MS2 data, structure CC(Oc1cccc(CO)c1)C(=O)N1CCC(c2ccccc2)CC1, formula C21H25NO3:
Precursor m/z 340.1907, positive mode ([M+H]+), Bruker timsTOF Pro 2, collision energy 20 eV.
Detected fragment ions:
|m/z (Th)|RelativeIntensity|Annotation|
|-----|-----|-----|
|340.191|34|C21H26NO3+|
|322.181|75|C21H24NO2+|
|294.186|100|C20H24NO+|
|266.155|13|C18H20NO+|
|217.147|5|C14H19NO+|
|162.128|5|C11H16N+|
|160.113|29|C11H14N+|
|135.082|10|C9H11O+|
